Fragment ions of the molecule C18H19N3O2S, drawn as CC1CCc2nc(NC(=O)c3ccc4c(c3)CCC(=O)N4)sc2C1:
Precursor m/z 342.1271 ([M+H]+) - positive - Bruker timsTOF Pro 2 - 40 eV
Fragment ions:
strong (>30%): 174.0560
medium (5-30%): 118.0660 146.0609
weak (<5%): 169.0799
Ion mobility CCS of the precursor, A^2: 189.3
